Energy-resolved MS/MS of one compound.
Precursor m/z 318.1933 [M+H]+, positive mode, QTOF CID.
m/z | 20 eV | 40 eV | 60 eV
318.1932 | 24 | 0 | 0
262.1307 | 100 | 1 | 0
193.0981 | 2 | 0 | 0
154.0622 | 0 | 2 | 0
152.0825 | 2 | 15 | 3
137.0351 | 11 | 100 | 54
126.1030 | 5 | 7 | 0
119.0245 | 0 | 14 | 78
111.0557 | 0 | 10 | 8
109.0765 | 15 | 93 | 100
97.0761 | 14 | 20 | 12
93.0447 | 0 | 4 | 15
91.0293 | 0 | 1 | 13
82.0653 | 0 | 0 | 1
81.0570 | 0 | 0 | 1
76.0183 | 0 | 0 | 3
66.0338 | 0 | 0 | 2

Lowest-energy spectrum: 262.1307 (C12H16N5O2+) on top. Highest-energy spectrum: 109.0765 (C6H9N2+) on top.
Fragmentation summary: 262.1307 C12H16N5O2+; 152.0825 C7H10N3O+; 137.0351 C6H5N2O2+; 119.0245 C6H3N2O+; 109.0765 C6H9N2+; 97.0761 C5H9N2+; 93.0447 C5H5N2+; 91.0293 C5H3N2+. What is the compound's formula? C16H23N5O2. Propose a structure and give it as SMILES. Cc1c(CNC(=O)Nc2ccc(OCC(C)C)nc2)cnn1C. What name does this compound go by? 3-[(1,5-dimethyl-1H-pyrazol-4-yl)methyl]-1-[6-(2-methylpropoxy)pyridin-3-yl]urea.
